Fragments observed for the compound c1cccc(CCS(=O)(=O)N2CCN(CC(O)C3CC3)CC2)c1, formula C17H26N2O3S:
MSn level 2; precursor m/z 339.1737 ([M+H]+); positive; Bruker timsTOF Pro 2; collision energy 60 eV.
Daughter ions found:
70.065; 29 / 77.039; 40 / 79.054; 42 / 82.065; 36 / 94.065; 46 / 95.073; 34 / 96.081; 32 / 97.076; 38 / 99.092; 49 / 105.070; 100 / 108.081; 30 / 110.097; 42
